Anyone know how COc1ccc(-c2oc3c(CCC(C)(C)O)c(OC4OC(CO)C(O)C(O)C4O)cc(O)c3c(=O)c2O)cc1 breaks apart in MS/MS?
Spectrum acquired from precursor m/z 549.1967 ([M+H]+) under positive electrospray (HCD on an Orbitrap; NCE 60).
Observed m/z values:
369.1327 8 C21H21O6+
313.0705 100 C17H13O6+
